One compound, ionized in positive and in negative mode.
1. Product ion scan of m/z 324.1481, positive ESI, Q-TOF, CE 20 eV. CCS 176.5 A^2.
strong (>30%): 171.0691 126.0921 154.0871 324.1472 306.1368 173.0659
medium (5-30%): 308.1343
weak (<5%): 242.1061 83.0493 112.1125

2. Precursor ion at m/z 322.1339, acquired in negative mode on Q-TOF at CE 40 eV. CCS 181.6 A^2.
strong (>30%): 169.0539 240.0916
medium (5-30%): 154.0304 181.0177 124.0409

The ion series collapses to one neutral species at 323.1408 from 324.1481 as [M+H]+; 323.1412 from 322.1339 as [M-H]-.
1. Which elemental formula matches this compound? C16H22ClN3O2
2. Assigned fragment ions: from the [M+H]+ precursor, 306.1368 C16H21ClN3O+; 242.1061 C11H17ClN3O+; 171.0691 C8H12ClN2+; 154.0871 C8H12NO2+; 126.0921 C7H12NO+
3. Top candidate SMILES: CC(NC(=O)C1CCC1)C(=O)Nc1cc(Cl)ccc1N(C)C
